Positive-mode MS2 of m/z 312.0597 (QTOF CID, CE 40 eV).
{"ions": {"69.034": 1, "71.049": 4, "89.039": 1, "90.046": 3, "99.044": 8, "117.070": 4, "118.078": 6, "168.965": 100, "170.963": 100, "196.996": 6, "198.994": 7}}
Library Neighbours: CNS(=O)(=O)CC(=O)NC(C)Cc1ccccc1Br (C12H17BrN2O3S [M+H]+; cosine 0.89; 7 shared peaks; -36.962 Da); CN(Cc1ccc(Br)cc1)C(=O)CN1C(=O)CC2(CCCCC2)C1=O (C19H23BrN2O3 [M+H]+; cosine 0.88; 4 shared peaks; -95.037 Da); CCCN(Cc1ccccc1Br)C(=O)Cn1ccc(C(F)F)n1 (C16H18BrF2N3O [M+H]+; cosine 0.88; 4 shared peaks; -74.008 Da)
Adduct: [M+H]+
Formula: C14H18BrNO2
Smiles: CC(Cc1ccccc1Br)NC(=O)C1CCOC1
Name: N-[1-(2-bromophenyl)propan-2-yl]oxolane-3-carboxamide
